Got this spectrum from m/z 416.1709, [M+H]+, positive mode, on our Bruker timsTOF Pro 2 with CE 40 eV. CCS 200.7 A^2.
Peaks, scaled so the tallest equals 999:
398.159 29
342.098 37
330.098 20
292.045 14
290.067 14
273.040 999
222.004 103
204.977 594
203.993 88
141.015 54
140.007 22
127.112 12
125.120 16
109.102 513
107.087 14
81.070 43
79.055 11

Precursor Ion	C20H28F2NO4S+
Formula	C20H27F2NO4S
Rdbe	7
Smiles	CC1(C)CC(NC(=O)c2c(F)ccc(S(=O)(=O)C3CCCC3)c2F)C(C)(C)O1
Name	3-(cyclopentanesulfonyl)-2,6-difluoro-N-(2,2,5,5-tetramethyloxolan-3-yl)benzamide
